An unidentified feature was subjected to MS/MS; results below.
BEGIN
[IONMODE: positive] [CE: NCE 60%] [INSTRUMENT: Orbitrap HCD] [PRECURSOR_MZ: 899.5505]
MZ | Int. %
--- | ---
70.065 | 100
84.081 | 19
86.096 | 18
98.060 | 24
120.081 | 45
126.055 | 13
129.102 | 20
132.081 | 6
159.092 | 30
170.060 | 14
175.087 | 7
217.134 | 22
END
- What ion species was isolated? [M+H]+
- Neutral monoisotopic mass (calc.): 898.5429
- Annotate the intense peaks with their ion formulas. 159.092 C10H11N2+; 120.081 C8H10N+; 70.065 C4H8N+
- Diagnostic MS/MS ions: 159.092 = tryptophan immonium, 120.081 = phenylalanine immonium, 86.096 = leucine/isoleucine immonium, 70.065 = pyrrolinium (proline/pyrrolidine immonium)
- What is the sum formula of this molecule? C48H70N10O7
- Canonical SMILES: CCC(C)C(NC(=O)C(N)CC(C)C)C(=O)N1CCCC1C(=O)N1CCCC1C(=O)NC(Cc1ccccc1)C(=O)NC(Cc1c[nH]c2ccccc12)C(=O)NC(CCCCN)C(N)=O
